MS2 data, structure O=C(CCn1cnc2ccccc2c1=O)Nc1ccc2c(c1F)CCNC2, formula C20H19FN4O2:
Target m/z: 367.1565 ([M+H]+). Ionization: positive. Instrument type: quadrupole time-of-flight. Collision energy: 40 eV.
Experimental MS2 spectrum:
138.0720|12(C8H9FN+) 144.0449|3(C9H6NO+) 147.0559|100 165.0833|28(C9H10FN2+) 192.0827|15(C11H11FNO+) 193.0793|12(C10H10FN2O+) 201.0667|10(C11H9N2O2+) 221.1093|15(C12H14FN2O+)
Ion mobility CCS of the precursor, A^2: 190.3
